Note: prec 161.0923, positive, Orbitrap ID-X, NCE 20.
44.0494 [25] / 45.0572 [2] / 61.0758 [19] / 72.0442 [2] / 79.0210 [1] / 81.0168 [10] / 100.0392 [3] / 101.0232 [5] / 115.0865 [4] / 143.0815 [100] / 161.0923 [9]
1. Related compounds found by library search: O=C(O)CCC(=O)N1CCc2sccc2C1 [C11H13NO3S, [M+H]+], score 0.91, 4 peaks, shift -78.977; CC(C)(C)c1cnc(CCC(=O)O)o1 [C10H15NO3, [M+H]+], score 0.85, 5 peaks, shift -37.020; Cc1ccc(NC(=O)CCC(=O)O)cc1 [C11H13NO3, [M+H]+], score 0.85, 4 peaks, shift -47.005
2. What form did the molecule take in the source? [M+H]+
3. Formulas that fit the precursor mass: C6H12N2O3 (+1.4 ppm)
4. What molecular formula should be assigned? C6H12N2O3
5. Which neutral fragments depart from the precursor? H2O (water) to 143.0815; CH2O2 (formic acid (or H2O + CO)) to 115.0865
6. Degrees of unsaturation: 2
7. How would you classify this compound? Lipids and lipid-like molecules > Fatty Acyls > Fatty acids and conjugates
8. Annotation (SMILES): CN(C)NC(=O)CCC(=O)O
9. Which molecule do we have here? Daminozide
